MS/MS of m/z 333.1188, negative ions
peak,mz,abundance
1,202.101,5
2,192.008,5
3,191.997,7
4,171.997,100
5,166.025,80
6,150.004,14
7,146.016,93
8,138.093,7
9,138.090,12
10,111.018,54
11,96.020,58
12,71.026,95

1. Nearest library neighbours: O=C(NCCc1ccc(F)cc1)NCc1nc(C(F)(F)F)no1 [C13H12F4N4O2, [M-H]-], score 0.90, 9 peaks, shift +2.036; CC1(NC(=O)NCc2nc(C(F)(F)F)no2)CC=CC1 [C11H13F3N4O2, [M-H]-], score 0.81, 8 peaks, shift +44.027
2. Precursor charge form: [M-H]-
3. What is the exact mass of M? 334.1253
4. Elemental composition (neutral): C13H17F3N4O3
5. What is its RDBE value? 6
6. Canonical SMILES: O=C(NCc1nc(C(F)(F)F)no1)NC1CCC2(CC1)COC2
7. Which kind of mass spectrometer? Bruker timsTOF Pro 2
8. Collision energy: 40 eV
9. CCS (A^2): 169.7
